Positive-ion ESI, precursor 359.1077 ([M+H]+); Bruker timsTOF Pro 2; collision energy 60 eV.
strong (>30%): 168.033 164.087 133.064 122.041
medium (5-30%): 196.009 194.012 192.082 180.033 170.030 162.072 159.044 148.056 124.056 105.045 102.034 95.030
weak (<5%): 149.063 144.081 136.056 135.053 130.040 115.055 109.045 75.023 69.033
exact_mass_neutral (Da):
358.0997
Report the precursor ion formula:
C18H17ClFN4O+
Fragmentation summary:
194.012 C8H5ClN3O+; 168.033 C7H7ClN3+; 164.087 C10H11FN+; 122.041 C7H5FN+; 95.030 C6H4F+
Annotate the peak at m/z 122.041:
C7H5FN+
Lost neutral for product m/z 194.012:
C10H12FN
Class-specific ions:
109.045 = fluorobenzyl
Formula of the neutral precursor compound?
C18H16ClFN4O
Unsaturation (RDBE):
12
Groups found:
amide; aniline nitrogen; benzene ring; pyrrolidine; imidazole; aryl fluoride; aryl chloride
What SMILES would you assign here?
c1cccc(N2CCC(C(=O)Nc3nc4c(Cl)cccc4[nH]3)C2)c1F
